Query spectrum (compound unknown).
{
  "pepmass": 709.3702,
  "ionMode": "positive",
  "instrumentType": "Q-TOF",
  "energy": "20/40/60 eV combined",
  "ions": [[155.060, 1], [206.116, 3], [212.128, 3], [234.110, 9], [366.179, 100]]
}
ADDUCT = [2M+Na]+
PRECURSOR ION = C38H50N6NaO6+
FORMULA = C19H25N3O3
RDBE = 9
NAME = N-ethyl-3-[3-(4-methylphenyl)-1,2,4-oxadiazol-5-yl]-N-[(oxolan-3-yl)methyl]propanamide
SMILES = CCN(CC1CCOC1)C(=O)CCc1nc(-c2ccc(C)cc2)no1
